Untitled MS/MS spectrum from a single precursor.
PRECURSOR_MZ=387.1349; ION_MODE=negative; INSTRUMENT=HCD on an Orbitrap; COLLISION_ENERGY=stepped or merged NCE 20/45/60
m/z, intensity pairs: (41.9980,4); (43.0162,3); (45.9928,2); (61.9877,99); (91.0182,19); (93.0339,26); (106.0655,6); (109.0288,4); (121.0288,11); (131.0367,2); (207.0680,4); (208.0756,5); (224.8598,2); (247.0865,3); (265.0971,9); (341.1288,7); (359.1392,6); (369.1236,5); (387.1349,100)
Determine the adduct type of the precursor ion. [M-H]-. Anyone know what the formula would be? C23H20N2O4. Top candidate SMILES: Cc1ccc(C(=O)N(C)c2ccccc2)cc1NC(=O)c1ccc2c(c1)OCO2.
